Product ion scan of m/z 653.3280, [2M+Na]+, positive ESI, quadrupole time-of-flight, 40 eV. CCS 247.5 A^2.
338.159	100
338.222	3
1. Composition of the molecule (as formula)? C16H21N5O2
2. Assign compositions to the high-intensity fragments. 338.159 C16H21N5NaO2+
